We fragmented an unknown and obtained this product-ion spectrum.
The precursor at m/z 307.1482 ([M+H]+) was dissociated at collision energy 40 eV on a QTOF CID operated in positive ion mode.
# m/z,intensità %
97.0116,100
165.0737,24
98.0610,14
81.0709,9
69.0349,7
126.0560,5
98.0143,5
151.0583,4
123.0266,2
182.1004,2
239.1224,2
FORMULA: C16H22N2O2S
SMILES: O=C(CNC(=O)C1CC1)NCC1(c2cccs2)CCCC1
NAME: 2-(cyclopropylformamido)-N-{[1-(thiophen-2-yl)cyclopentyl]methyl}acetamide
